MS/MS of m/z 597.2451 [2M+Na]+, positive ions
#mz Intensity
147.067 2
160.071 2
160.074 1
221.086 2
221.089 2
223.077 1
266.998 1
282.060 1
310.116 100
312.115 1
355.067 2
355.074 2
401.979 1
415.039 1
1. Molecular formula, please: C15H17N3O3
2. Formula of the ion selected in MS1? C30H34N6NaO6+
3. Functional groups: methoxy, urea, pyridine, furan
4. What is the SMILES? COc1ncccc1NC(=O)N(Cc1ccco1)C1CC1
5. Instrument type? Bruker timsTOF Pro 2
6. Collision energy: 40 eV
7. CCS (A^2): 228.3
